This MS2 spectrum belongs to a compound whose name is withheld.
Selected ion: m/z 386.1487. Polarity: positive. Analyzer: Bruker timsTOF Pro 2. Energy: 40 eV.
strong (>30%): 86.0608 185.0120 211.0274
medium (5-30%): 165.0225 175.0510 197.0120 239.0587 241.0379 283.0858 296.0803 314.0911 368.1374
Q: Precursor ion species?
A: [M+H]+
Q: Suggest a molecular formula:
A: C17H24ClN3O5
Q: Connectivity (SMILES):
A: CN(C)C(=O)COCC1CN(c2ncc(C(=O)O)cc2Cl)CC(C)(C)O1
Q: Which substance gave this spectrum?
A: 5-chloro-6-(6-{[(dimethylcarbamoyl)methoxy]methyl}-2,2-dimethylmorpholin-4-yl)pyridine-3-carboxylic acid
